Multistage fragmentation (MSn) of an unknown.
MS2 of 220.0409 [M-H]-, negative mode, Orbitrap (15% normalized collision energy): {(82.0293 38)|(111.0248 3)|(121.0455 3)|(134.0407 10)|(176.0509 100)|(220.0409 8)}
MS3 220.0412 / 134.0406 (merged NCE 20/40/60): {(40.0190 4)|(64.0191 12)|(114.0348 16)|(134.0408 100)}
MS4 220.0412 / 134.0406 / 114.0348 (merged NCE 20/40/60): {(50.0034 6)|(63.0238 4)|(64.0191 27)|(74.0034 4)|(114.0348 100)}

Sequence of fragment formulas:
C11H7FNO3-, minus C3H2O3 gives C8H5FN-, minus FH gives C8H4N-
1. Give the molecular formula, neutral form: C11H8FNO3
2. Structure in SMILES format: Cc1onc(-c2ccc(F)cc2)c1C(=O)O
